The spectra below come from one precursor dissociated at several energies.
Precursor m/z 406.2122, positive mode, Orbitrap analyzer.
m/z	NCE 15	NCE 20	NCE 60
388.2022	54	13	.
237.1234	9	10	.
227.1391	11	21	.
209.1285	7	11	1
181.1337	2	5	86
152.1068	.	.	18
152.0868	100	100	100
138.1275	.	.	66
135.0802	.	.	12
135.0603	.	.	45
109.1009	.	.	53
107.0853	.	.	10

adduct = [M+H]+
fragments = 388.2022 C21H27FN3O3+; 209.1285 C11H17N2O2+; 181.1337 C10H17N2O+; 152.1068 C9H14NO+; 152.0868 C9H11FN+; 138.1275 C9H16N+; 135.0802 C9H11O+; 135.0603 C9H8F+
formula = C21H28FN3O4
smiles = CC1CC(C)CC2(C1)NC(=O)N(CC(=O)NC(C)C(O)c1ccc(F)cc1)C2=O
